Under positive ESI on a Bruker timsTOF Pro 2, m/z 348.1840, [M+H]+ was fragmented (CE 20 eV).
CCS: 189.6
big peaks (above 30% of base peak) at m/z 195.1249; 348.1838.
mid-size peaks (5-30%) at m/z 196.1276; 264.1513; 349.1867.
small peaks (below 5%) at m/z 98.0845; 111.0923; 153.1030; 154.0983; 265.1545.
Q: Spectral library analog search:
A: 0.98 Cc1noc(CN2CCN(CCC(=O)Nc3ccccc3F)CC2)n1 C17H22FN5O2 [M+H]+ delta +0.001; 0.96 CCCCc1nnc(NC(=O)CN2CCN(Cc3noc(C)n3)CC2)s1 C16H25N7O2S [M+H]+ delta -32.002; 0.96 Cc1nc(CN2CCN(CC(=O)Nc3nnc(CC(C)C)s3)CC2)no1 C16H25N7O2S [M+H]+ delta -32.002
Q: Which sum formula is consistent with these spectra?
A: C17H22FN5O2
Q: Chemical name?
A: N-(3-fluorophenyl)-3-{4-[(3-methyl-1,2,4-oxadiazol-5-yl)methyl]piperazin-1-yl}propanamide
Q: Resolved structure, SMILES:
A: Cc1noc(CN2CCN(CCC(=O)Nc3cccc(F)c3)CC2)n1
